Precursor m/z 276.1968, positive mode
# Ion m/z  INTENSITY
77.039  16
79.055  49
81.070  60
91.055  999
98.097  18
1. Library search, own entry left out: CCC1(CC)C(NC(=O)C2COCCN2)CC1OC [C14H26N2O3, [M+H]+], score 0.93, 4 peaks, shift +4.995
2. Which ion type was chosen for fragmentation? [M+H]+
3. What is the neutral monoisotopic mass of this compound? 275.1885
4. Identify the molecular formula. C17H25NO2
5. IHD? 6
6. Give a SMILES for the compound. CCC(CC(=O)NCC1CCCC1O)c1ccccc1
7. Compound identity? N-[(2-hydroxycyclopentyl)methyl]-3-phenylpentanamide
8. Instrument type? Bruker timsTOF Pro 2
9. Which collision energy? 60 eV
